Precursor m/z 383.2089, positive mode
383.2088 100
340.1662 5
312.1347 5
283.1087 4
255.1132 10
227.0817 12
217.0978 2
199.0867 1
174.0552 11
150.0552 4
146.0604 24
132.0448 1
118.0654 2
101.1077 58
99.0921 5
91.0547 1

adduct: [M+H]+
neutral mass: 382.2005
formula: C21H26N4O3
fragments: 227.0817 C13H11N2O2+, 146.0604 C9H8NO+, 101.1077 C5H13N2+
smiles: CN1CCN(C(=O)Cc2cccc(NC(=O)c3coc(C4CCC4)n3)c2)CC1
instrument: Bruker timsTOF Pro 2
collision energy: stepped 20/40/60 eV
ccs: 196.9
